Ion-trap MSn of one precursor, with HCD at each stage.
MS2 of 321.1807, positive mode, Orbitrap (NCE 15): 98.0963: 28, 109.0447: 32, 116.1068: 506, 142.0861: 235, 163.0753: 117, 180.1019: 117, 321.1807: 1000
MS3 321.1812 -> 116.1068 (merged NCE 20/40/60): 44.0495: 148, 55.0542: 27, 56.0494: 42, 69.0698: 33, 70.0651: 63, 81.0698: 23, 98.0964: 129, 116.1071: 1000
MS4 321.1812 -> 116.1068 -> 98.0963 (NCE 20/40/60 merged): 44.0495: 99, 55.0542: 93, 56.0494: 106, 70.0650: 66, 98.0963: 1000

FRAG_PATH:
C17H25N2O4+ -(C11H11NO3)-> C6H14NO+ -(H2O)-> C6H12N+
Question: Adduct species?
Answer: [M+H]+
Question: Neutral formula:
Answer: C17H24N2O4
Question: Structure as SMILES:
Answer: O=C(NCCc1ccc2c(c1)OCCO2)N1CCCC(CO)C1
